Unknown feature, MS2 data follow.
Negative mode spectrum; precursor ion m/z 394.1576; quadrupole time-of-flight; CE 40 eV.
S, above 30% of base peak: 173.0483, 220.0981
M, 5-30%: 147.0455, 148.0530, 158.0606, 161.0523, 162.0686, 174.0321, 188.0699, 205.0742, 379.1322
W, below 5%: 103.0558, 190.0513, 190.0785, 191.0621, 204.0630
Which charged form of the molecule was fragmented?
[M-H]-
What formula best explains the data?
C22H22FN3O3
Assigned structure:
COc1ccc(OC)c(C2CC2C(=O)NCc2nc(-c3ccc(F)cc3)c[nH]2)c1
